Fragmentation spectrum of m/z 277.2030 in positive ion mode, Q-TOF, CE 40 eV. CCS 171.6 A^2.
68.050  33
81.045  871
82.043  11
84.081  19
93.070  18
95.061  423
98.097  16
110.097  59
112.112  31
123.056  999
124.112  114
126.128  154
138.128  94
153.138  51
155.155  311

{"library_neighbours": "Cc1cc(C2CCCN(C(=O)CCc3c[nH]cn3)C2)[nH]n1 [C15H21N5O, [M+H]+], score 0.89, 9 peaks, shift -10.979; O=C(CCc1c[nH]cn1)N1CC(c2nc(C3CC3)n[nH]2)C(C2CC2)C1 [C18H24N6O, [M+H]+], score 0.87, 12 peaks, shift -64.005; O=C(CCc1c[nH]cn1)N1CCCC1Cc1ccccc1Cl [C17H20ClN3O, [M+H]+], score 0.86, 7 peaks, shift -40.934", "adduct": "[M+H]+", "neutral_mass": "276.1950", "candidate_formulas": "C12H25FN4O2 (-1.6 ppm), C15H24N4O (+2.6 ppm), C13H29N2O2P (-3.4 ppm), C15H32S2 (+4.3 ppm), C8H21FN10 (+8.2 ppm); 8 CHNOPSFCl formulas within 10 ppm", "formula": "C15H24N4O", "fragments": "123.056 C6H7N2O+, 95.061 C5H7N2+, 81.045 C4H5N2+", "smiles": "CN1CCCC2(CCN(C(=O)CCc3c[nH]cn3)C2)C1", "name": "3-(1H-imidazol-4-yl)-1-{7-methyl-2,7-diazaspiro[4.5]decan-2-yl}propan-1-one"}
